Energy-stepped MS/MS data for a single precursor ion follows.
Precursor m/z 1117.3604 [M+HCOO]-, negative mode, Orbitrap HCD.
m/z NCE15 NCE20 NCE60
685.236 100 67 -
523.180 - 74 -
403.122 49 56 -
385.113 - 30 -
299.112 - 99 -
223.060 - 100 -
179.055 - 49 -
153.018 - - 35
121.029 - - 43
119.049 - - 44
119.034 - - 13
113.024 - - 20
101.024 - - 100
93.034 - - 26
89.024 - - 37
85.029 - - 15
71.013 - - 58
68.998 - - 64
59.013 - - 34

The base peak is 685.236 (C31H41O17-) when the collision energy is low and 101.024 (C4H5O3-) when it is high.
fragments	685.236 C31H41O17-, 523.180 C25H31O12-, 403.122 C17H23O11-, 385.113 C17H21O10-, 299.112 C14H19O7-, 179.055 C6H11O6-, 153.018 C7H5O4-, 119.034 C4H7O4-
formula	C48H64O27
np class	Terpenoids; Monoterpenoids
smiles	CC=C1C(OC2OC(CO)C(O)C(O)C2O)OC=C(C(=O)OC)C1CC(=O)OCC1OC(OCCc2ccc(OC(=O)CC3C(C(=O)OC)=COC(OC4OC(CO)C(O)C(O)C4O)C3=CC)cc2)C(O)C(O)C1O
name	GI-3
main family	Oleaceae
